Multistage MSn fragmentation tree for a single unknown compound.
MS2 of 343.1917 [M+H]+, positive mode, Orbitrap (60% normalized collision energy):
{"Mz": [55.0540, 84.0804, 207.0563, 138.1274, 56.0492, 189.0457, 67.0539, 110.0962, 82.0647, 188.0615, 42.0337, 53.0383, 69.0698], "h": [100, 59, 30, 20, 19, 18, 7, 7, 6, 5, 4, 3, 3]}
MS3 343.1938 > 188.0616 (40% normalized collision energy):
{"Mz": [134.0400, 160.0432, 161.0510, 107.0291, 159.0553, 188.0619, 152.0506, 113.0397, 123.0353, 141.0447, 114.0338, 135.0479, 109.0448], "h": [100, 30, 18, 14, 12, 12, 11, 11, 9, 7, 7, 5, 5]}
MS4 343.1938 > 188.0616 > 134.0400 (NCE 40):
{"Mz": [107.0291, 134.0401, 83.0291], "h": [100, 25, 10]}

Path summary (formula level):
C19H24FN4O+ -(C9H17NO)-> C10H7FN3+ -(C2H2N2)-> C8H5FN+
- Formula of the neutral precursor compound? C19H23FN4O
- Structure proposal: O=C(NC1CCN(CC2CC2)CC1)c1ccn(-c2ccc(F)cc2)n1
